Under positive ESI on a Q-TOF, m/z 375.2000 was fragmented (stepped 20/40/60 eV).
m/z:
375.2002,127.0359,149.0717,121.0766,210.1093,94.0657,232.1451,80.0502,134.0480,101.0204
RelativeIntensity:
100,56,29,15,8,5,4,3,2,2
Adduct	[M+H]+
Formula	C20H24F2N4O
Smiles	Cn1cc(C2CC2C(=O)NC2CCN(Cc3ccc(F)c(F)c3)CC2)cn1
